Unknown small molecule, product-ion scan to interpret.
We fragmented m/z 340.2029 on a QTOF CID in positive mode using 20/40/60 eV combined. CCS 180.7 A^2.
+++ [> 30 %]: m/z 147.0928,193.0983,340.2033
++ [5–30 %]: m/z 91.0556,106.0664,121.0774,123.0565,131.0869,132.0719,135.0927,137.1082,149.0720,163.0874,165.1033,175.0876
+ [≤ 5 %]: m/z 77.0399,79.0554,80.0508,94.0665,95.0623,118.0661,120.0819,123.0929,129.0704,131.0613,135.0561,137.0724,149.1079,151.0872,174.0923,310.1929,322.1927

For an [M+H]+ ion, the uncharged species has mass 340.2029 - 1.0073 = 339.1956 Da.
Formula: C20H25N3O2, +2.8 ppm, RDBE 10 (one of 29 candidates at 10 ppm).
Top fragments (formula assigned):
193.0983 C10H13N2O2+, loss of C10H13N
175.0876 C10H11N2O+, loss of C10H15NO
165.1033 C9H13N2O+, loss of C11H13NO
149.0720 C8H9N2O+, loss of C12H17NO
147.0928 C9H11N2+, loss of C11H15NO2
These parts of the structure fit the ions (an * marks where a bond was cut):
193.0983 *C(=O)c1cn(C)nc1C1CCOCC1
165.1033 *c1cn(C)nc1C1CCOCC1
149.0720 *c1cn(*)nc1C1CCOCC1
Our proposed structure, CC1c2ccccc2CCN1C(=O)c1cn(C)nc1C1CCOCC1, matches the formula C20H25N3O2.
